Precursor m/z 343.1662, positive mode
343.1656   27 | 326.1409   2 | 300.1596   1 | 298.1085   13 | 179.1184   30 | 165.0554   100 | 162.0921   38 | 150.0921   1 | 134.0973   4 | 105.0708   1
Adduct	[M+H]+
Neutral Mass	342.1580
Candidate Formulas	C12H19F5N6 (-0.6 ppm), C19H22N2O4 (+2.8 ppm), C15H26F3O3P (+5.1 ppm), C9H24Cl2N10 (+7.8 ppm), C15H24FN4O2P (-9.3 ppm); 57 CHNOPSFCl formulas within 10 ppm
Formula	C19H22N2O4
Smiles	COc1cc(C)cc(C(=O)NCc2ccc(C(=O)N(C)C)cc2)c1O
Name	N-{[4-(dimethylcarbamoyl)phenyl]methyl}-2-hydroxy-3-methoxy-5-methylbenzamide
Instrument	Bruker timsTOF Pro 2
Collision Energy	20 eV
Ccs	191.8
